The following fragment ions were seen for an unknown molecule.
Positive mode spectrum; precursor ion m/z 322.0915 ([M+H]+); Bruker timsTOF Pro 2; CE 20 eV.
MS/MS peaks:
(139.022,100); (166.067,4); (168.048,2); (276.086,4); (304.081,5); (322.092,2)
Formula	C16H16FNO3S
Smiles	C(CNC(=O)c1sccc1CC)(C(=O)O)c1ccc(F)cc1
